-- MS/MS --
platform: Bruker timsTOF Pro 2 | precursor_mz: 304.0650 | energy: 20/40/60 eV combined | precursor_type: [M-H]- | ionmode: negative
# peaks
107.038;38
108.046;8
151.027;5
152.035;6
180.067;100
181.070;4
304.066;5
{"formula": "C15H15NO4S", "smiles": "CCOC(=O)c1ccc(NC(=O)Cc2ccsc2)c(O)c1"}
